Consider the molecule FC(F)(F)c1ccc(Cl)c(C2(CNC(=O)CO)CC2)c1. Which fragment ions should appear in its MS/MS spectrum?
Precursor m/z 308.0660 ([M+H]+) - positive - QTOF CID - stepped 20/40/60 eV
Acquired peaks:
msms = {127.054: (7, "C10H7+"), 128.062: (23, "C10H8+"), 129.070: (49, "C10H9+"), 143.006: 12, 158.034: 9, 177.051: (29, "C11H7F2+"), 178.059: (13, "C11H8F2+"), 179.055: 7, 193.003: (46, "C8H5ClF3+"), 194.078: (19, "C11H10F2N+"), 197.058: (10, "C11H8F3+"), 198.065: 33, 208.014: 13, 213.028: (7, "C11H8ClF2+"), 224.028: 18, 233.034: (44, "C11H9ClF3+"), 250.061: (100, "C11H12ClF3N+"), 268.054: (9, "C13H12ClFNO2+"), 308.067: (10, "C13H14ClF3NO2+")}
